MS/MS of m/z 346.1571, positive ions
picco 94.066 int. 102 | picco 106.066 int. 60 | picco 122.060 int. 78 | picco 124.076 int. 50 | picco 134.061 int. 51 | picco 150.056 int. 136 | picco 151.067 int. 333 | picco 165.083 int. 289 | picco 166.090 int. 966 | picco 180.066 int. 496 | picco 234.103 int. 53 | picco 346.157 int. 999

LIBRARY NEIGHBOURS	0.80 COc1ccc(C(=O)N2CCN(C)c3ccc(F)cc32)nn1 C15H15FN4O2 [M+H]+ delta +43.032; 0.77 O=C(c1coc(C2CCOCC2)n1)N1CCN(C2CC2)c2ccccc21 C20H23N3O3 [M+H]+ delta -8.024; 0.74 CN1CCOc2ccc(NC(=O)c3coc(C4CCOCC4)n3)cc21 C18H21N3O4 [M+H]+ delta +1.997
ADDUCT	[M+H]+
NEUTRAL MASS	345.1489
CANDIDATE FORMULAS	C18H20FN3O3 (+2.8 ppm), C18H20F5N (-5.1 ppm), C12H21FN7O2P (+5.8 ppm), C21H19N3O2 (+6.1 ppm), C14H29Cl2NO4 (+7.1 ppm); 59 CHNOPSFCl formulas within 10 ppm
FORMULA	C18H20FN3O3
FRAGMENTS	234.103 C12H13FN3O+, 180.066 C9H10NO3+, 166.090 C9H11FN2+, 165.083 C9H10FN2+, 151.067 C8H8FN2+, 122.060 C7H8NO+, 106.066 C7H8N+, 94.066 C6H8N+
SMILES	CN1CCN(C(=O)c2coc(C3CCOCC3)n2)c2cc(F)ccc21
INSTRUMENT	Bruker timsTOF Pro 2
COLLISION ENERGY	stepped 20/40/60 eV
CCS	181.9
